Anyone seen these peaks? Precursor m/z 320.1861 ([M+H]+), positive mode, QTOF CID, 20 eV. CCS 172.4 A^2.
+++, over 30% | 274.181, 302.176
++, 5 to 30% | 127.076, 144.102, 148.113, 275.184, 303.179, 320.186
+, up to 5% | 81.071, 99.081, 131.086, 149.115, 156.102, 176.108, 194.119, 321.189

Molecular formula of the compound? C18H25NO4
Annotated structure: CCC(CNC(=O)C1CCOC(C)C1)(C(=O)O)c1ccccc1
